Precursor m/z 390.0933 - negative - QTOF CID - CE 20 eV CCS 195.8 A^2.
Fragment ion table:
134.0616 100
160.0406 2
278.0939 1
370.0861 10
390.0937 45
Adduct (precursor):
[M-H]-
Formula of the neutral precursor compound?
C18H18FN3O4S
SMILES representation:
Fc1ccc(N2CCCS2(=O)=O)cc1NC(=O)Cc1ccc(C(N)=O)cc1
